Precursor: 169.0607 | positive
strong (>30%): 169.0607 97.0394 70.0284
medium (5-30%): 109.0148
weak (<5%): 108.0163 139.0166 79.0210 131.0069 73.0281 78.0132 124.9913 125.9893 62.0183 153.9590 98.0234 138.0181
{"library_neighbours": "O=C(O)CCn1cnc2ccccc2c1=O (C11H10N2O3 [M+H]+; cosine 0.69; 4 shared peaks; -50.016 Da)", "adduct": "[M+H]+", "neutral_mass": "168.0535", "formula": "C7H8N2O3", "precursor_ion": "C7H9N2O3+", "rdbe": "5", "smiles": "O=C(O)CCn1cnccc1=O", "name": "3-(6-oxo-1,6-dihydropyrimidin-1-yl)propanoic acid", "instrument": "Orbitrap ID-X", "collision_energy": "NCE 20"}
